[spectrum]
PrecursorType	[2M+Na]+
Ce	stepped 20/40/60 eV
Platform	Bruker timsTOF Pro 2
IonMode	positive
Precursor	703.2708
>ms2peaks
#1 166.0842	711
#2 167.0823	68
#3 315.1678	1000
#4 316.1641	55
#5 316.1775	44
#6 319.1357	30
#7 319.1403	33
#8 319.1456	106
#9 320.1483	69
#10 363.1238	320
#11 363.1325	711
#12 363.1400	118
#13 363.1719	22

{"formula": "C19H20N2O4", "smiles": "O=C(O)c1cccc(C(=O)N(Cc2ccccc2)CC2CCCO2)n1"}
